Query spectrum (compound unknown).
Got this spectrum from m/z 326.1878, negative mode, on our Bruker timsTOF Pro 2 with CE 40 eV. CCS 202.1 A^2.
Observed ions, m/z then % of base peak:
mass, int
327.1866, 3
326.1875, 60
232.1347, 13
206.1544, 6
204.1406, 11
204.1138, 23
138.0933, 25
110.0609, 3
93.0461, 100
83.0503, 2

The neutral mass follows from [M-H]- as 326.1878 + 1.0073 = 327.1951 Da.
27 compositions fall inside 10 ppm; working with C19H25N3O2 (+1.2 ppm; RDBE 9).
Product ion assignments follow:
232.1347 C14H18NO2-, loss of C5H6N2
206.1544 C13H20NO-, loss of C6H4N2O
204.1406 C13H18NO-, loss of C6H6N2O
204.1138 C11H14N3O-, loss of C8H10O
138.0933 C8H12NO-, loss of C11H12N2O
93.0461 C5H5N2-, loss of C14H19NO2
For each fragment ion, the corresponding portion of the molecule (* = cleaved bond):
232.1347 *C(=O)C1CCN(C(=O)C2C3CCCCC32)CC1
206.1544 *C1CCN(C(=O)C2C3CCCCC32)CC1
204.1406 *C1CCN(C(=O)C2C3CCCCC32)CC1
204.1138 *N1CCC(C(=O)Nc2ccncc2)CC1
Answer: C19H25N3O2, O=C(Nc1ccncc1)C1CCN(C(=O)C2C3CCCCC32)CC1
